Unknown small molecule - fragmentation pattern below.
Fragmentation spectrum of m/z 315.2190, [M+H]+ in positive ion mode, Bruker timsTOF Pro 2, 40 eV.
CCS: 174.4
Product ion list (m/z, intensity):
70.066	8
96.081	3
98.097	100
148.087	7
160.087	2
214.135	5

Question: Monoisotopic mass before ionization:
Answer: 314.2107
Question: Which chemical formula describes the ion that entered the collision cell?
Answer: C18H27N4O+
Question: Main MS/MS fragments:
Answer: 148.087 C8H10N3+, 98.097 C6H12N+, 70.066 C4H8N+
Question: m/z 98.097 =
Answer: C6H12N+
Question: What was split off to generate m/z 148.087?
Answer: C10H17NO
Question: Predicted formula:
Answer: C18H26N4O
Question: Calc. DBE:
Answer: 8
Question: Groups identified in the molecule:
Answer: tertiary amine, aniline nitrogen, benzene ring, piperidine, imidazole
Question: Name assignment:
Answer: 1-methyl-N-{1-[(oxolan-3-yl)methyl]piperidin-4-yl}-1H-1,3-benzodiazol-2-amine
Question: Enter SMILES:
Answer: Cn1c(NC2CCN(CC3CCOC3)CC2)nc2ccccc21
